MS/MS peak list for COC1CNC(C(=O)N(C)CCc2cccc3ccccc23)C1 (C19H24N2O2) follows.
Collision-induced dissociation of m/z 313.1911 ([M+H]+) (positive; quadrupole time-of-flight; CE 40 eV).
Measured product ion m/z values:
moz <- c(68.049, 100.076, 153.070, 155.086, 186.128)
i <- c(0.612, 0.638, 0.036, 1.000, 0.064)
annotation <- c("C4H6N+", "C5H10NO+", "C12H9+", "C12H11+", "C13H16N+")
Collision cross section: 167.9
